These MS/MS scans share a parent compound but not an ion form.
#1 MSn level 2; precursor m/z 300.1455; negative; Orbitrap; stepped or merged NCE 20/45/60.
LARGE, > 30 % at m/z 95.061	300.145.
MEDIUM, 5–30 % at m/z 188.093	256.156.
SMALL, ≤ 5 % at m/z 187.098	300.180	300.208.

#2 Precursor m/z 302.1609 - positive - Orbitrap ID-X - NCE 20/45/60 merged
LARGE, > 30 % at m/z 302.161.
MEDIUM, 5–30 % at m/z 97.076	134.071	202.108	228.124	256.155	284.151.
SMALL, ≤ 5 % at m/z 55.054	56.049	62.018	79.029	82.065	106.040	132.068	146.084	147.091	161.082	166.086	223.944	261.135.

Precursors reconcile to 301.1528 from 300.1455 as [M-H]-; 301.1536 from 302.1609 as [M+H]+.
Which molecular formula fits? C15H19N5O2
Determine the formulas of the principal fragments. from the [M+H]+ precursor, 284.151 C15H18N5O+, 256.155 C14H18N5+, 202.108 C10H12N5+, 134.071 C7H8N3+, 97.076 C5H9N2+
Translate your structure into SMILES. Cc1cc(C)n(-c2ccc(N3CCCC(C(=O)O)C3)nn2)n1
